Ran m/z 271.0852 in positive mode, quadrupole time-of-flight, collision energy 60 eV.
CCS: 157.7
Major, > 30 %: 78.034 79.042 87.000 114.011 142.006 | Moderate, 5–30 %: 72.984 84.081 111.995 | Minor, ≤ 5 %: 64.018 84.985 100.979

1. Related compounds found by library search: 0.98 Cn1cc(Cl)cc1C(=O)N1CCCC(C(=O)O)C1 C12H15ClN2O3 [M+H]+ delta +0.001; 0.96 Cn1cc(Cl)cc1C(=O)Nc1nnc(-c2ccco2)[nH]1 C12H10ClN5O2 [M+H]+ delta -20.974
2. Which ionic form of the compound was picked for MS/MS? [M+H]+
3. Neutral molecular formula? C12H15ClN2O3
4. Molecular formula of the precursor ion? C12H16ClN2O3+
5. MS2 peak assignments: 142.006 C6H5ClNO+, 114.011 C5H5ClN+, 78.034 C5H4N+
6. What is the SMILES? Cn1cc(Cl)cc1C(=O)N1CCCCC1C(=O)O
